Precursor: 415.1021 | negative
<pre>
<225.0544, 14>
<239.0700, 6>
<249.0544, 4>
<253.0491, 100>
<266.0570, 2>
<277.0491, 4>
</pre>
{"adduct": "[M-H]-", "candidate_formulas": "C10H22ClFN10OS2 (+0.4 ppm), C14H25FN2O7S2 (+1.6 ppm), C11H21ClF4N4O6 (+1.9 ppm), C21H20O9 (-3.3 ppm); 117 CHNOPSFCl formulas within 5 ppm", "formula": "C21H20O9", "precursor_ion": "C21H19O9-", "np_class": "Polyketides / Polycyclic aromatic polyketides / Anthraquinones and anthrones", "groups": "ketone, phenol, alcohol, glycoside, benzene ring", "smiles": "Cc1cc(O)c2c(c1)C(=O)c1cccc(OC3OC(CO)C(O)C(O)C3O)c1C2=O", "name": "Chrysophanol-8-O-beta-D-glucopyranoside", "main_family": "Polygonaceae", "instrument": "Orbitrap ID-X", "collision_energy": "NCE 60%"}
